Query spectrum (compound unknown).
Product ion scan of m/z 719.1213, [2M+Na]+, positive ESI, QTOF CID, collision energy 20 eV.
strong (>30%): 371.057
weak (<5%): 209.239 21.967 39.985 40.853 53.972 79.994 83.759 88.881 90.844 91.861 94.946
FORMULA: C13H12F4N4OS
SMILES: O=C(CCSc1nncn1CC(F)(F)F)Nc1cccc(F)c1
